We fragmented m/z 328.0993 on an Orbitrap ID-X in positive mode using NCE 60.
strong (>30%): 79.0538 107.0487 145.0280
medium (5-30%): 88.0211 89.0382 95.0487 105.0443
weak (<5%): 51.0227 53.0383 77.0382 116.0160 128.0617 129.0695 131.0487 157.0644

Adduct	[M+H]+
Neutral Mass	327.0929
Fragments	145.0280 C9H5O2+, 107.0487 C7H7O+, 95.0487 C6H7O+, 88.0211 C3H6NS+, 79.0538 C6H7+
Formula	C18H17NO3S
Rdbe	11
Smiles	O=C(c1cc2ccccc2o1)N1CCSC(c2ccco2)CC1
